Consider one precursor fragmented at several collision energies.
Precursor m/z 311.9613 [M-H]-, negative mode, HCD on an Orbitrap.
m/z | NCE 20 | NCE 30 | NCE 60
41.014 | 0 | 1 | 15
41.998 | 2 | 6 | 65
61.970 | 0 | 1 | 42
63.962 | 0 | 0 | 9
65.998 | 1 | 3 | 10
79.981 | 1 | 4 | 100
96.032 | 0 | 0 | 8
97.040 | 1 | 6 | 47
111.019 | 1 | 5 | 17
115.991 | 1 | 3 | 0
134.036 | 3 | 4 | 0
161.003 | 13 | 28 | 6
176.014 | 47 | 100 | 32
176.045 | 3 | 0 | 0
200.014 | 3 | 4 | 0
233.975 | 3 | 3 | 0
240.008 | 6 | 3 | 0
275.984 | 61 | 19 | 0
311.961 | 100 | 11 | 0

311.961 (C8H8Cl2N3O4S-) rules the low-energy spectrum, and 79.981 (H2NO2S-) rules the high-energy one.
FRAGMENTS	275.984 C8H7ClN3O4S-, 176.014 C4H6N3O3S-, 161.003 C4H5N2O3S-, 97.040 C4H5N2O-, 79.981 H2NO2S-, 65.998 C3NO-, 61.970 NOS-, 41.998 CNO-
FORMULA	C8H9Cl2N3O4S
SMILES	Cc1onc(N)c1S(=O)(=O)NC(=O)C1CC1(Cl)Cl
